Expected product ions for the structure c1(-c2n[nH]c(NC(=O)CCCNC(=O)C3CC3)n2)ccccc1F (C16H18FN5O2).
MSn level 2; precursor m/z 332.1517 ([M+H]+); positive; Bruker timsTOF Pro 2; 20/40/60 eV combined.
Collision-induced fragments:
(69.0340,42) (C4H5O+)
(86.0605,15) (C4H8NO+)
(137.0518,7)
(154.0868,41) (C8H12NO2+)
(179.0736,100) (C8H8FN4+)
(246.1152,16) (C12H13FN5+)
(332.1521,14) (C16H19FN5O2+)
Collision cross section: 176.3
